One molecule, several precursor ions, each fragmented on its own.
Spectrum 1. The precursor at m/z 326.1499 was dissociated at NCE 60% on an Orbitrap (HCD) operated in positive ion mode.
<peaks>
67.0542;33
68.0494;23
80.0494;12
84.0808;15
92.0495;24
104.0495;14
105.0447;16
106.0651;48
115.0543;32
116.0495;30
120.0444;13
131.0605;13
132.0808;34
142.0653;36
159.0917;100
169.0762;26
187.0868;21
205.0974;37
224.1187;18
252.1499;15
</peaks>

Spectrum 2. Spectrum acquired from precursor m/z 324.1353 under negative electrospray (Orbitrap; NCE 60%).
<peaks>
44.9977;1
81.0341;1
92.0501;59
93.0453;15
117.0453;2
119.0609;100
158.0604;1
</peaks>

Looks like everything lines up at 325.1426 from 326.1499 as [M+H]+; 325.1426 from 324.1353 as [M-H]- neutral.
{"formula": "C18H19N3O3", "fragments": "from the [M+H]+ precursor, 205.0974 C11H13N2O2+, 159.0917 C10H11N2+, 142.0653 C10H8N+, 132.0808 C9H10N+, 106.0651 C7H8N+", "smiles": "O=C(O)c1cccc(N2CCCC(C(=O)Nc3ccccc3)C2)n1", "name": "6-[3-(phenylcarbamoyl)piperidin-1-yl]pyridine-2-carboxylic acid"}
